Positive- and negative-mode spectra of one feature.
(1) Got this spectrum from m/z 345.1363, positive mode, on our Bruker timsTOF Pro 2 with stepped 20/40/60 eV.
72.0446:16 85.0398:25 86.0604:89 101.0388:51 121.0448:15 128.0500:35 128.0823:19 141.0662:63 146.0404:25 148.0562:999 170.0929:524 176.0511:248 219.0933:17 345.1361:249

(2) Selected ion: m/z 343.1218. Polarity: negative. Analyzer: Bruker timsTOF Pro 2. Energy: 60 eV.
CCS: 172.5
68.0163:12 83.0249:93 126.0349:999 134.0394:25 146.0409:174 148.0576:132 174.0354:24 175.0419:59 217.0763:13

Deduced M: 344.1290 from 345.1363 as [M+H]+, 344.1291 from 343.1218 as [M-H]-.
FORMULA: C17H17FN4O3
FRAGMENTS: from the [M-H]- precursor, 148.0576 C9H7FN-, 146.0409 C9H5FN-, 126.0349 C9H4N-, 83.0249 C3H3N2O-
SMILES: Cc1nnc(C2CN(C(=O)Cc3c[nH]c4ccc(F)cc34)CCO2)o1
